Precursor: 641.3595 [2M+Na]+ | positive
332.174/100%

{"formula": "C19H23N3O", "fragments": "332.174 C19H23N3NaO+", "instrument": "Bruker timsTOF Pro 2", "collision_energy": "20 eV", "ccs": "254.9"}
